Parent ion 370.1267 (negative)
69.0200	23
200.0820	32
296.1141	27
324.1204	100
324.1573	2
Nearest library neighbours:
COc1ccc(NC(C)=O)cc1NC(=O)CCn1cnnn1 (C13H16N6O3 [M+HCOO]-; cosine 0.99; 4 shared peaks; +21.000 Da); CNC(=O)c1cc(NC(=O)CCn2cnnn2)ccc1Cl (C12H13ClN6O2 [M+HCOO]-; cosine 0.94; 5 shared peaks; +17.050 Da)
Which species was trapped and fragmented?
[M+HCOO]-
Elemental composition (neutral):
C15H15N7O2
Major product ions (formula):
324.1204 C15H14N7O2-, 200.0820 C11H10N3O-, 69.0200 CHN4-
Structural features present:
amide, ketone, benzene ring, imidazole
SMILES:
c1(NC(=O)CCn2cnnn2)ccc(C(=O)c2nccn2C)cc1
Instrument:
Orbitrap ID-X
Which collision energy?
NCE 20
